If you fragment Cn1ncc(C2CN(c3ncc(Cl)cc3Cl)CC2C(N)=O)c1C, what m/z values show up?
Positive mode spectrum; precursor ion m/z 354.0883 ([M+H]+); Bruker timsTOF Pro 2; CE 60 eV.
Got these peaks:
5–30 %: 77.0390 / 94.0657 / 106.0653 / 109.9797 / 120.0726 / 121.0763 / 123.0922 / 132.0686 / 133.0762 / 135.0918 / 139.0065 / 147.0920. > 30 %: 109.0764 / 111.9954 / 145.9565 / 174.9828.
Ion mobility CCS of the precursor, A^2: 180.2
